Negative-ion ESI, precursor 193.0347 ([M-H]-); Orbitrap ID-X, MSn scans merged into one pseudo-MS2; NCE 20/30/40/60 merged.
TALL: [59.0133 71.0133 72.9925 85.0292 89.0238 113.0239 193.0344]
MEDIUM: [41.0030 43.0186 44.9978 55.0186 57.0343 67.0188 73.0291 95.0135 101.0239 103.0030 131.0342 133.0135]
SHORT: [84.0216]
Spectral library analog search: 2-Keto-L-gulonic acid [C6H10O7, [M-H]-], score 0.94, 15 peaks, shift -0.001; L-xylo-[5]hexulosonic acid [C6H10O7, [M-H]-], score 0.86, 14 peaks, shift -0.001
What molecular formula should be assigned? C6H10O7
Which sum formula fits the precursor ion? C6H9O7-
Key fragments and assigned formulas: 113.0239 C5H5O3-, 85.0292 C4H5O2-, 72.9925 C2HO3-, 71.0133 C3H3O2-, 59.0133 C2H3O2-
Which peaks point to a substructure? 113.0239 = hexuronic-acid or hexose ring fragment, 59.0133 = acetate or sugar cross-ring ion
Which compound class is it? Organic oxygen compounds > Organooxygen compounds > Carbohydrates and carbohydrate conjugates
Natural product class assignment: Carbohydrates > Saccharides
Inferred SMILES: O=C(O)C1OC(O)C(O)C(O)C1O
Proposed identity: D-GalA
Where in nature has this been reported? Solanum lycopersicum, Eremurus turkestanicus, Eremurus roseolus and 2 more
